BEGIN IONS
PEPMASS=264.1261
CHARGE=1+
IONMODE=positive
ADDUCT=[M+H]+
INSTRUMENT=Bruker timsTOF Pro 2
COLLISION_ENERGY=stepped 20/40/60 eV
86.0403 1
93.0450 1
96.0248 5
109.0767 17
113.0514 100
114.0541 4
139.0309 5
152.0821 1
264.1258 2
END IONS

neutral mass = 263.1182
precursor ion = C12H15FN5O+
fragments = 139.0309 C6H4FN2O+; 113.0514 C5H6FN2+; 96.0248 C5H3FN+
formula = C12H14FN5O
rdbe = 8
groups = urea, pyridine, pyrazole, aryl fluoride
smiles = Cc1c(CNC(=O)Nc2ccncc2F)cnn1C
name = 3-[(1,5-dimethyl-1H-pyrazol-4-yl)methyl]-1-(3-fluoropyridin-4-yl)urea
